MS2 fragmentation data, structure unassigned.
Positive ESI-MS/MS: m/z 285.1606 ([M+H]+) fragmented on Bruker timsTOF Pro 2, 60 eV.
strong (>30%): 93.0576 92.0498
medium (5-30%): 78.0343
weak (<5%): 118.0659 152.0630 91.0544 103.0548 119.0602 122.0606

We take [M+H]+, so the intact neutral weighs 285.1606 - 1.0073 = 284.1533 Da.
Candidates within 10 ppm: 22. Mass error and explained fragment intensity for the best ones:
C14H21FN2O3 -1.0 ppm, 97%
C17H20N2O2 +3.0 ppm, 99%
C10H17FN8O +8.4 ppm, 99%
C12H18F2N6 -9.8 ppm, 97%
Parsimony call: C17H20N2O2 (+3.0 ppm, RDBE 9) beats C10H17FN8O, which covers the fragments equally but needs more heteroatom kinds.
Product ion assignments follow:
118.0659 C8H8N+, loss of C9H13NO2
93.0576 C6H7N+, loss of C11H14NO2
92.0498 C6H6N+, loss of C11H15NO2
78.0343 C5H4N+, loss of C12H17NO2
Which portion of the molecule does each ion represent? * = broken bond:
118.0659 *NCC(*)c1ccccc1
93.0576 *c1ccc(C)nc1
92.0498 *c1ccc(C)nc1
78.0343 *c1ccc(*)nc1
The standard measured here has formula C17H20N2O2 and structure CCOC(CNC(=O)c1ccc(C)nc1)c1ccccc1.
